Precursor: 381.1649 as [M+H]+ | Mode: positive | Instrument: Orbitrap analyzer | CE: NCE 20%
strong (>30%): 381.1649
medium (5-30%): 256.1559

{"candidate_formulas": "C19H22F6O (+0.4 ppm), C17H19F3N6O (+1.0 ppm), C9H23F3N8O3S (+2.7 ppm), C14H21ClN10O (-3.2 ppm), C15H25FN2O8 (-4.9 ppm); 52 CHNOPSFCl formulas within 5 ppm", "formula": "C17H19F3N6O", "fragments": "256.1559 C14H18N5+", "smiles": "CCC1CN(C(=O)NCC(F)(F)F)CC1c1cnc2cnc3[nH]ccc3n12", "name": "Upadacitinib"}
